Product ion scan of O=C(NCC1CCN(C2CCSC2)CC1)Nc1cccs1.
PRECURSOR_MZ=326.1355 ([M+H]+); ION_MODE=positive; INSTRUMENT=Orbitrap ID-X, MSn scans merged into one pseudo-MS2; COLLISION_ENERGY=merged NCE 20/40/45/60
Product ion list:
{44.979, 12}; {53.038, 3}; {58.995, 3}; {67.042, 2}; {85.010, 6}; {87.026, 99}; {98.096, 4}; {100.021, 4}; {141.102, 6}; {184.115, 10}; {201.142, 3}; {227.121, 35}; {326.136, 100}
